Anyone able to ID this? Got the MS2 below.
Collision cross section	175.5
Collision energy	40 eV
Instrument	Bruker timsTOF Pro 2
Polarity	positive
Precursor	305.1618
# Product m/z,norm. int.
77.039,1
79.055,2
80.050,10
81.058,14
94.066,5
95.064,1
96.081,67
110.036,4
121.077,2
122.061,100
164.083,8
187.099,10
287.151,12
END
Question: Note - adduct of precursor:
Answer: [M+H]+
Question: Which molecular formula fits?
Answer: C15H20N4O3
Question: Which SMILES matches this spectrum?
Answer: CCCC(C(=O)O)n1ccc(NC(=O)c2ccc(C)n2C)n1
